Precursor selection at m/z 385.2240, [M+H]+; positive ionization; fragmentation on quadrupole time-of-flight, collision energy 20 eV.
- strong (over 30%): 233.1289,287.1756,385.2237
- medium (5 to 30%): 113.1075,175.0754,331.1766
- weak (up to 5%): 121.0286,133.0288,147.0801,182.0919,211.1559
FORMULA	C21H28N4O3
SMILES	n1oc(C(C)N2CCN(C(=O)c3ccccc3OCC3CC3)CC2)nc1CC
